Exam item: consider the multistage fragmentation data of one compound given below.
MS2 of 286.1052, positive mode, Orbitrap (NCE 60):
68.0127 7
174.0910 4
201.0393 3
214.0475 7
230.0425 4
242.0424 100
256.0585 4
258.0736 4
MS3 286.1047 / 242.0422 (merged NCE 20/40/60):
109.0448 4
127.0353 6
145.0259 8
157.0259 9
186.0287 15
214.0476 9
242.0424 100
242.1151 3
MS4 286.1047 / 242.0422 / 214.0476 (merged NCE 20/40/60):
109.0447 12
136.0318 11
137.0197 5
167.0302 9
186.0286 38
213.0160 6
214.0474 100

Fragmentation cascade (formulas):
C14H17NNaO4+, minus C3H8 gives C11H9NNaO4+, minus CO gives C10H9NNaO3+
ADDUCT: [M+Na]+
FORMULA: C14H17NO4
SMILES: CC(C)(C)OC(=O)N1Cc2ccccc2C1C(=O)O
